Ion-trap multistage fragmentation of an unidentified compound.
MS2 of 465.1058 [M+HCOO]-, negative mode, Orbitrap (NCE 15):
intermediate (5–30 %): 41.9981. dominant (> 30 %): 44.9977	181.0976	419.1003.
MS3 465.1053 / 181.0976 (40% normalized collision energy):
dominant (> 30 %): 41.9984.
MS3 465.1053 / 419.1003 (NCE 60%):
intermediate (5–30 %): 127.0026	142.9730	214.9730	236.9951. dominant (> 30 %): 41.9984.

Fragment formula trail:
C22H23ClFN2O4S-, minus C13H10ClFO2S gives C9H13N2O2-
C22H23ClFN2O4S-, minus CH2O2 gives C21H21ClFN2O2S-
{"formula": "C21H22ClFN2O2S", "smiles": "CC(=O)NC1CCC(NC(=O)c2c(F)cccc2Sc2ccc(Cl)cc2)CC1"}
